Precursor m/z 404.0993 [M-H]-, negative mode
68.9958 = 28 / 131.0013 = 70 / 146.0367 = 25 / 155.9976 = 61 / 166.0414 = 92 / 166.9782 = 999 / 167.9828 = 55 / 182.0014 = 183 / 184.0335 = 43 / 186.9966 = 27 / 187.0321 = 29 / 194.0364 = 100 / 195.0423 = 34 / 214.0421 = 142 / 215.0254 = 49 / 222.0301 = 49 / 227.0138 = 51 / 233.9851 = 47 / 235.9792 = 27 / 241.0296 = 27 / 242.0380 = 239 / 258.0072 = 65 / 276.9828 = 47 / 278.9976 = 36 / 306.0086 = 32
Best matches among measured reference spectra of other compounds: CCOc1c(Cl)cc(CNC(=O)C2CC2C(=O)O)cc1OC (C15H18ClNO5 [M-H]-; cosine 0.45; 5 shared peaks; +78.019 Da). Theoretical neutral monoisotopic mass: 405.1067. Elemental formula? C17H19ClF3N3O3. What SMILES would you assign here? COc1cc(C(=O)NC(c2cnn(C)c2)C(F)(F)F)cc(Cl)c1OC(C)C. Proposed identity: 3-chloro-5-methoxy-4-(propan-2-yloxy)-N-[2,2,2-trifluoro-1-(1-methyl-1H-pyrazol-4-yl)ethyl]benzamide. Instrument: Bruker timsTOF Pro 2. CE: 60 eV. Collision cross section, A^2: 199.6.
